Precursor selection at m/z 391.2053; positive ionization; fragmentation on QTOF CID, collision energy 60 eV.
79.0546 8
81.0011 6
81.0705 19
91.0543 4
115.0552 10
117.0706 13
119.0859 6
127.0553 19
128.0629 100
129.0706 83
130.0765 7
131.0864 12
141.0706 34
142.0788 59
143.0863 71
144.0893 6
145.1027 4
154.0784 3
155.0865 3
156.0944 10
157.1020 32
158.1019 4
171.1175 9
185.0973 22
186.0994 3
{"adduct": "[M+H]+", "neutral_mass": "390.1977", "formula": "C21H30N2O3S", "fragments": "185.0973 C13H13O+; 157.1020 C12H13+; 143.0863 C11H11+; 142.0788 C11H10+; 141.0706 C11H9+; 129.0706 C10H9+; 128.0629 C10H8+; 127.0553 C10H7+", "smiles": "CCc1ccc(C2=CCN(C(=O)NC3CCC(S(C)(=O)=O)CC3)CC2)cc1"}
